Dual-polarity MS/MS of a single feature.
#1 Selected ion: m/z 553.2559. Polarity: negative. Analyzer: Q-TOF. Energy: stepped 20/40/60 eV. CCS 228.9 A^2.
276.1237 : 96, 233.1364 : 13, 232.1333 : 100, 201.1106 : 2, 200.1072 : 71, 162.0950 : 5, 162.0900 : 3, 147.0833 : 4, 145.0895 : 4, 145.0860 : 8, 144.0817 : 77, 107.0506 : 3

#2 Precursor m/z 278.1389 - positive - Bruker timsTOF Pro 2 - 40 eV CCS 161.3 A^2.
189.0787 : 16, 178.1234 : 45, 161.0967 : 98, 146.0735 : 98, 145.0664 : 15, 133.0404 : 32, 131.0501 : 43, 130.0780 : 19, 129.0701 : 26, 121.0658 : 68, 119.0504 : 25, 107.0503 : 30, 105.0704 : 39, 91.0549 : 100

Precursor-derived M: 277.1316 from 553.2559 as [2M-H]-; 277.1316 from 278.1389 as [M+H]+.
- What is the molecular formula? C15H19NO4
- Write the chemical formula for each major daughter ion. from the [2M-H]- precursor, 162.0950 C10H12NO-, 147.0833 C10H11O-, 145.0895 C10H11N-, 144.0817 C10H10N-, 107.0506 C7H7O-
- Identify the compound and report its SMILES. COc1ccccc1C1(CNC(=O)C(C)C(=O)O)CC1
